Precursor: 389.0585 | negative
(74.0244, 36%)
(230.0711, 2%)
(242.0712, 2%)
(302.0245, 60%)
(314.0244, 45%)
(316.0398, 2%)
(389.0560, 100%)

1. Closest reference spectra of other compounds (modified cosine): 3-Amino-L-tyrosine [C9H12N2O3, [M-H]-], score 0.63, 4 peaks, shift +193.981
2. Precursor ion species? [M-H]-
3. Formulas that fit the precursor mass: C9H18ClF3N2O9 (+1.2 ppm), C18H16Cl2N4O2 (+1.9 ppm), C24H10F4O (-2.6 ppm), C18H15ClF4O3 (+3.1 ppm), C24H16ClFS (+3.2 ppm); 103 CHNOPSFCl formulas within 5 ppm
4. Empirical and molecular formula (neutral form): C18H16Cl2N4O2
5. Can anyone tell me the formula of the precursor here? C18H15Cl2N4O2-
6. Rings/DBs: 12
7. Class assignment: Indoles and derivatives / Indoles
8. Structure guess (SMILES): Nc1ccc(-c2cc(Cl)c(Cl)c3[nH]c4c(c23)CN(C(=O)CO)CC4)cn1
9. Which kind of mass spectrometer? Orbitrap ID-X
10. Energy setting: stepped or merged NCE 20/30/60
